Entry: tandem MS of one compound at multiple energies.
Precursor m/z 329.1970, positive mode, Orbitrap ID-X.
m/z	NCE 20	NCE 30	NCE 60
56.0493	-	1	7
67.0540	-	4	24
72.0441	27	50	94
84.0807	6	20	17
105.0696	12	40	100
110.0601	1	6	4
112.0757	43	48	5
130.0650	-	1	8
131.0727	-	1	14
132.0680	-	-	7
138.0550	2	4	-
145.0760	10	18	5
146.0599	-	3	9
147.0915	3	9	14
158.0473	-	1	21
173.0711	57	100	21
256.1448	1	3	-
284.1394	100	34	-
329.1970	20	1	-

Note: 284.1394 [C16H18N3O2+] is the top peak at low CE, replaced by 105.0696 [C8H9+] once the energy is high.
Adduct: [M+H]+
Fragments: 284.1394 C16H18N3O2+; 173.0711 C10H9N2O+; 158.0473 C9H6N2O+; 147.0915 C9H11N2+; 145.0760 C9H9N2+; 112.0757 C6H10NO+; 105.0696 C8H9+; 84.0807 C5H10N+
Formula: C18H24N4O2
Smiles: CN(C)C(=O)N1CCC(c2nc(Cc3ccccc3C)no2)CC1
Name: N,N-dimethyl-4-{3-[(2-methylphenyl)methyl]-1,2,4-oxadiazol-5-yl}piperidine-1-carboxamide
